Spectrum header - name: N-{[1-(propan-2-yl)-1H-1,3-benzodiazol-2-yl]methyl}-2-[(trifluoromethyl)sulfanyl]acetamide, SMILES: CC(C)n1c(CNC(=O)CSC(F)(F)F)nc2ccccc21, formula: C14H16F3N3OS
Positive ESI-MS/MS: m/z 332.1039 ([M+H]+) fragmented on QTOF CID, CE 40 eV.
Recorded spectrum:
[
104.050,23
119.061,20 C7H7N2+
131.061,999 C8H7N2+
148.087,49 C8H10N3+
173.108,51 C11H13N2+
290.057,66 C11H11F3N3OS+
]
Collision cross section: 169.1
